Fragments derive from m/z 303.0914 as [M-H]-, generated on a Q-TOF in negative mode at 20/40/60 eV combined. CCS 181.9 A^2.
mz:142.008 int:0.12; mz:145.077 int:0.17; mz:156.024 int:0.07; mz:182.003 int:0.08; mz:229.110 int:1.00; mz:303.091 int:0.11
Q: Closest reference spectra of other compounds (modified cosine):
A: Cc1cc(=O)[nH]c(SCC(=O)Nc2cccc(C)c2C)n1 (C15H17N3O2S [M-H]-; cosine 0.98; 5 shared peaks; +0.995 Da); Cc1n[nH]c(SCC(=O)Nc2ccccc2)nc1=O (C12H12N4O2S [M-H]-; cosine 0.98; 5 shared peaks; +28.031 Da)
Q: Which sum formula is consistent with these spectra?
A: C14H16N4O2S
Q: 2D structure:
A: Cc1ccc(NC(=O)CSc2nnc(C)c(O)n2)c(C)c1
Q: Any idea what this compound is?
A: N-(2,4-dimethylphenyl)-2-[(5-hydroxy-6-methyl-1,2,4-triazin-3-yl)sulfanyl]acetamide
